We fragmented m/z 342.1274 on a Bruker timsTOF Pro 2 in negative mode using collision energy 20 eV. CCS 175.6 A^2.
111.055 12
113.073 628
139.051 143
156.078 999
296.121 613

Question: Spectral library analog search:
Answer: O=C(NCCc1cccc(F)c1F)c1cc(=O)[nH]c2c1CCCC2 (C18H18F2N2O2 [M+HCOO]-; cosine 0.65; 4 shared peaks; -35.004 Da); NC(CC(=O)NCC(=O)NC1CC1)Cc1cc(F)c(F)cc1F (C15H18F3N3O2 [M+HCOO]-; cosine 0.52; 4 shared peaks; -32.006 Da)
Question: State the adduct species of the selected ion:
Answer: [M+HCOO]-
Question: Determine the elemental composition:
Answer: C14H17F2N3O2
Question: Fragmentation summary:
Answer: 296.121 C14H16F2N3O2-, 156.078 C6H10N3O2-, 113.073 C5H9N2O-
Question: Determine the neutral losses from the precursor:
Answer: CH2O2 (formic acid from the adduct) to 296.121
Question: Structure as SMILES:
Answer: O=C(CNC(=O)NCCc1cccc(F)c1F)NC1CC1
